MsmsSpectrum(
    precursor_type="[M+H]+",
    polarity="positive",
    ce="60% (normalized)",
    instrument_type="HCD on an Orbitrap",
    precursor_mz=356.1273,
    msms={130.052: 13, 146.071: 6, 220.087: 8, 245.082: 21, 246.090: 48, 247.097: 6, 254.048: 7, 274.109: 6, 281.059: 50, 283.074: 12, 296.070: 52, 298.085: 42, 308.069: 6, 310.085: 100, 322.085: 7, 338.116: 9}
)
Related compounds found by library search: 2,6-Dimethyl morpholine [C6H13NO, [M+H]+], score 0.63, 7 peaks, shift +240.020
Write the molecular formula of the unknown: C18H18ClN5O
Formula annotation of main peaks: 310.085 C16H13ClN5+, 296.070 C15H11ClN5+, 281.059 C15H10ClN4+
What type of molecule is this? Aniline and substituted anilines
Propose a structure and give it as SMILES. c1(Nc2cccc(Cl)c2)nccc(-c2ccnc(NCCCO)c2)n1
